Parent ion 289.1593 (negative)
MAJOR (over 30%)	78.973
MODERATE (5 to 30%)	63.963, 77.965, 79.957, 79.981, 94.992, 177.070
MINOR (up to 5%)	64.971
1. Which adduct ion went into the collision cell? [M-H]-
2. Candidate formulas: C11H20F2N6O (-0.3 ppm), C13H26N2O3S (+0.6 ppm), C14H27O4P (+6.5 ppm), C15H24F2O3 (-9.6 ppm), C9H22N8OS (+9.8 ppm); 15 CHNOPSFCl formulas within 10 ppm
3. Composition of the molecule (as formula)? C13H26N2O3S
4. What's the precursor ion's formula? C13H25N2O3S-
5. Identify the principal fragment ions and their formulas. 177.070 C6H13N2O2S-; 78.973 HNO2S-; 77.965 NO2S-
6. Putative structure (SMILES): CC1(CO)CCCC1NS(=O)(=O)N1CCCCCC1
7. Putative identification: N-[2-(hydroxymethyl)-2-methylcyclopentyl]azepane-1-sulfonamide
8. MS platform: Bruker timsTOF Pro 2
9. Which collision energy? 60 eV
10. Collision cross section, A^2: 167.4
